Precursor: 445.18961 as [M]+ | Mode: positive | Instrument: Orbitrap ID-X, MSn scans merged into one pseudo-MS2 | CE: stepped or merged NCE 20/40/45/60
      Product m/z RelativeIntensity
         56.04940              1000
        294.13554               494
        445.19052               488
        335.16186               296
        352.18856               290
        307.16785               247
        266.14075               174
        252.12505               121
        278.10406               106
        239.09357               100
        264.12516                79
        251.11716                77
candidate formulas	C28H31NS2 (+0.8 ppm), C20H27N7O3S (+1.2 ppm), C17H31ClF3N5OS (+2.6 ppm), C17H26ClF2N9O (-3.4 ppm); 72 CHNOPSFCl formulas within 5 ppm
formula	C20H27N7O3S
fragments	335.16186 C18H19N6O+; 294.13554 C16H16N5O+; 56.04940 C3H6N+
class	Piperazines
name	Cerdulatinib
smiles	CCS(=O)(=O)N1CCN(c2ccc(Nc3ncc(C(N)=O)c(NC4CC4)n3)cc2)CC1
